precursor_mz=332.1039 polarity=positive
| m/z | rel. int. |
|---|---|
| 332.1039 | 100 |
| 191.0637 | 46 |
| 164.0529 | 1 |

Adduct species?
[M+H]+
Formula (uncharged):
C14H16F3N3OS
What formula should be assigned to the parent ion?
C14H17F3N3OS+
What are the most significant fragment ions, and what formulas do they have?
191.0637 C10H11N2S+
Compound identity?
4,4,4-trifluoro-N-{2-[5-(1-methyl-1H-pyrazol-4-yl)thiophen-2-yl]ethyl}butanamide
Proposed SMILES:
Cn1cc(-c2ccc(CCNC(=O)CCC(F)(F)F)s2)cn1
Instrument:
Orbitrap ID-X
Collision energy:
NCE 20%
